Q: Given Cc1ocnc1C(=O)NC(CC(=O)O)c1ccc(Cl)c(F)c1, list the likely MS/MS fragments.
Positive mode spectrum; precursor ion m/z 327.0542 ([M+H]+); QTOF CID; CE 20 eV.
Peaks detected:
(110.024 | 66)[C5H4NO2+]  (127.051 | 100)  (159.002 | 62)  (183.001 | 6)[C9H5ClFO+]  (201.012 | 14)[C9H7ClFO2+]  (267.034 | 85)[C12H9ClFN2O2+]  (309.044 | 4)[C14H11ClFN2O3+]  (327.053 | 3)[C14H13ClFN2O4+]
